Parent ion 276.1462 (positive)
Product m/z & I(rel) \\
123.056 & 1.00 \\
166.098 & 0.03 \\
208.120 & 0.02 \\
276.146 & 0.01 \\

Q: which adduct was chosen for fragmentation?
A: [M+H]+
Q: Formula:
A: C13H17N5O2
Q: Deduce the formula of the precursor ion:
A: C13H18N5O2+
Q: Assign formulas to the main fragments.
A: 166.098 C8H12N3O+, 123.056 C6H7N2O+
Q: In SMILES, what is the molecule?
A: Cc1cn(C)nc1C(=O)N(C)Cc1noc(C2CC2)n1
Q: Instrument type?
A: Bruker timsTOF Pro 2
Q: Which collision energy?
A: stepped 20/40/60 eV
Q: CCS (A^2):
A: 163.6
